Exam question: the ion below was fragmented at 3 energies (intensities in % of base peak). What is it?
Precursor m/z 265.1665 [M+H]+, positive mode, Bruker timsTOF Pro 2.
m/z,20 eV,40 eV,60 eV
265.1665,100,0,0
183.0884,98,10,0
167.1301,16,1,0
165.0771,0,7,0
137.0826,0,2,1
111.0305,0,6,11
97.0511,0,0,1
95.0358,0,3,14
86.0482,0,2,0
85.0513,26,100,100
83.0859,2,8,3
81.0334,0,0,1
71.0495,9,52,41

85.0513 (C2H5N4+) becomes the base peak at high energy, while 265.1665 (C13H21N4O2+) holds that role at low energy.
{"fragments": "183.0884 C7H11N4O2+, 167.1301 C8H15N4+, 111.0305 C3H3N4O+, 95.0358 C3H3N4+, 85.0513 C2H5N4+, 71.0495 C4H7O+", "formula": "C13H20N4O2", "smiles": "O=C(Nc1ncn(C2CCCCC2)n1)C1CCCO1", "name": "(2S)-N-(1-cyclohexyl-1H-1,2,4-triazol-3-yl)oxolane-2-carboxamide"}
